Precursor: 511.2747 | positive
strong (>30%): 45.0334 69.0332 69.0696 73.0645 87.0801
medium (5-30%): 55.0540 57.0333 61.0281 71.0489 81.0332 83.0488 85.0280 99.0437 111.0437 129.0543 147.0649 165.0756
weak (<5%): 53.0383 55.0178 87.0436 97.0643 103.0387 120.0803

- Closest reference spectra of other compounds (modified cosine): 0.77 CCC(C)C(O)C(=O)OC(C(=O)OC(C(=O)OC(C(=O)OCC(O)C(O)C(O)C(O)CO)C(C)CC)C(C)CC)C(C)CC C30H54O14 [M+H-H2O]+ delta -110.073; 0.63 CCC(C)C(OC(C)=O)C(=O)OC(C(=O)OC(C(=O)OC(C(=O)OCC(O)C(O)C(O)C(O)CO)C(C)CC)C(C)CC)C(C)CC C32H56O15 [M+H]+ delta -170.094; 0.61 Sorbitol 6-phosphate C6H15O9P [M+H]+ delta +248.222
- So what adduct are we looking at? [M+H]+
- Possible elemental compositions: C23H42O12 (-0.4 ppm), C23H41F2N2O6P (+0.8 ppm), C22H40F2N4O5S (-2.6 ppm), C22H39N8O2PS (+3.9 ppm), C25H44F2O4S2 (+4.9 ppm); 110 CHNOPSFCl formulas within 5 ppm
- Molecular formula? C23H42O12
- Class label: Depsipeptides
- Structure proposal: C(O)(C(=O)OC(C(=O)OC(C(=O)OCC(O)C(O)C(O)C(O)CO)C(C)CC)C(C)C)C(C)CC
- Instrument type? Orbitrap ID-X
- Which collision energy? NCE 60%
